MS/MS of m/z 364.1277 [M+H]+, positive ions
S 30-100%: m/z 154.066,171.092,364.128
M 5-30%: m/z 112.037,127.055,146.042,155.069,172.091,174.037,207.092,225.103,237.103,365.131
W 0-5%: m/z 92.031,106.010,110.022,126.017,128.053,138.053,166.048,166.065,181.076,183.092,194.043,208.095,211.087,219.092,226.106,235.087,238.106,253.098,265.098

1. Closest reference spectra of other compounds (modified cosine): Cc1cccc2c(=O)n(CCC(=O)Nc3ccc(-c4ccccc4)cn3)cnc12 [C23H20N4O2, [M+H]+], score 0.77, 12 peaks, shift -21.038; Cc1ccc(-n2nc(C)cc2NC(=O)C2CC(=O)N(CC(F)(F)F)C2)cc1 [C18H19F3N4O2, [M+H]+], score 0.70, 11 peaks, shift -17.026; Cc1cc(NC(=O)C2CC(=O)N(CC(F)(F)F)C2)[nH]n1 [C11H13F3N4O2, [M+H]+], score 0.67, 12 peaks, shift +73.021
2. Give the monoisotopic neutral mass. 363.1195
3. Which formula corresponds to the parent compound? C18H16F3N3O2
4. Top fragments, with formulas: 237.103 C15H13N2O+, 207.092 C14H11N2+, 174.037 C7H6F2NO2+, 146.042 C6H6F2NO+, 112.037 C3H5F3N+
5. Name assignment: 5-oxo-N-(3-phenylpyridin-2-yl)-1-(2,2,2-trifluoroethyl)pyrrolidine-3-carboxamide
6. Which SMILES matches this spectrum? c1ccccc1-c1cccnc1NC(=O)C1CC(=O)N(CC(F)(F)F)C1
7. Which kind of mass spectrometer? Bruker timsTOF Pro 2
8. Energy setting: 20/40/60 eV combined
9. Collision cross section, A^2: 172.4
